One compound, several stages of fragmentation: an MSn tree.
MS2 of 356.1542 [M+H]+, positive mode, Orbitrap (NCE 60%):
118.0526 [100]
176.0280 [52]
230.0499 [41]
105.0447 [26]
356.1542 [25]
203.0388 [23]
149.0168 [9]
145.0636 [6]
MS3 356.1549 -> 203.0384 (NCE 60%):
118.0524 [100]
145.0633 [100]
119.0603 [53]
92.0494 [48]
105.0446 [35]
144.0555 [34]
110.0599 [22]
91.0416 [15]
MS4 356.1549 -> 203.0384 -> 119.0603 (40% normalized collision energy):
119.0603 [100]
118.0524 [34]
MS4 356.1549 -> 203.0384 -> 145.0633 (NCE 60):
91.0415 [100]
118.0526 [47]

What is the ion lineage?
C18H22N5OS+ -(C9H15NO)-> C9H7N4S+
- MolecularFormula: C18H21N5OS
- Structure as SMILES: c1cncc(-c2cn3nc(N4CCOC5(CCCCC5)C4)sc3n2)c1
